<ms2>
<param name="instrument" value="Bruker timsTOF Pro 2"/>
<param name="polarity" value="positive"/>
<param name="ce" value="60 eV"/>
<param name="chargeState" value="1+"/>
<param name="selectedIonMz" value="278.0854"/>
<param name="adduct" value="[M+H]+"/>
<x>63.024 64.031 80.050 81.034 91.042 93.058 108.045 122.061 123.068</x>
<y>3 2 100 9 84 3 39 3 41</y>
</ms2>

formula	C14H15NO3S
smiles	S(=O)(Cc1cccc(OC)n1)c1cccc(OC)c1
